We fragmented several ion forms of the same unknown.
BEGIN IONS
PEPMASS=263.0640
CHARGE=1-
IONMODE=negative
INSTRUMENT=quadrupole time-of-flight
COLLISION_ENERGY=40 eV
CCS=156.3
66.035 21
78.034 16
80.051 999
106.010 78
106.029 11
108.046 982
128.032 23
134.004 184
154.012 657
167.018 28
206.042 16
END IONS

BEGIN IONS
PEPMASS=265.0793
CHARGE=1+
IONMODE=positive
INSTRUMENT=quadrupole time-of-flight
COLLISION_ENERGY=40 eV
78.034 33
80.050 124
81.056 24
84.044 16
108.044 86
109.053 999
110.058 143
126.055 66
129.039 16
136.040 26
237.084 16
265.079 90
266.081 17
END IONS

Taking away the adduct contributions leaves 264.0713 from 263.0640 as [M-H]-; 264.0720 from 265.0793 as [M+H]+.
What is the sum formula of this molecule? C13H10F2N2O2
Assign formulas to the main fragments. from the [M-H]- precursor, 154.012 C7H2F2NO-, 134.004 C7HFNO-, 106.010 C6HFN-, 80.051 C5H6N-
Predicted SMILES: Cn1ccc(C(=O)Nc2ccc(F)c(F)c2)cc1=O
What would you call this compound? N-(3,4-difluorophenyl)-1-methyl-2-oxo-1,2-dihydropyridine-4-carboxamide
